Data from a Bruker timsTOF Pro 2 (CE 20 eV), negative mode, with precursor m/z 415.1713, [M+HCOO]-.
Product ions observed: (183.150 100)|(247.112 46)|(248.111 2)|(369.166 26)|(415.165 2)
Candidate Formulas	C11H27FN8OS2 (-0.6 ppm), C18H27FN2O3S (+1.2 ppm), C18H30N2O2S2 (-4.8 ppm), C13H30N4O4S2 (+6.1 ppm); 73 CHNOPSFCl formulas within 10 ppm
Formula	C18H27FN2O3S
Fragments	369.166 C18H26FN2O3S-, 247.112 C10H19N2O3S-, 183.150 C10H19N2O-
Smiles	Cc1ccc(CS(=O)(=O)N2CCCC(CNC(=O)C(C)C)C2)c(F)c1
Name	N-({1-[(2-fluoro-4-methylphenyl)methanesulfonyl]piperidin-3-yl}methyl)-2-methylpropanamide
